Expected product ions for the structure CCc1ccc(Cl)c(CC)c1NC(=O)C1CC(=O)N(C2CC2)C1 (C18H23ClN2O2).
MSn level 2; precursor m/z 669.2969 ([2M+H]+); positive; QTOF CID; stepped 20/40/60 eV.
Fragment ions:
m/z 70.0657(5%)(C4H8N+) 124.0756(2%)(C7H10NO+) 266.0947(11%)(C14H17ClNO2+) 306.1262(9%)(C17H21ClNO2+) 335.1525(100%)(C18H24ClN2O2+)
